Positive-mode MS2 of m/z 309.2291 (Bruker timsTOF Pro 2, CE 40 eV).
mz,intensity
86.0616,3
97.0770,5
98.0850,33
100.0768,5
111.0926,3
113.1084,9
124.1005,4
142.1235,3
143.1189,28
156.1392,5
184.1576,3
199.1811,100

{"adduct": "[M+H]+", "formula": "C16H28N4O2", "groups": "alcohol, tertiary amine, piperazine", "smiles": "n1nc(CN2CCN(CC(O)C(C)(C)C)CC2)oc1C1CC1"}
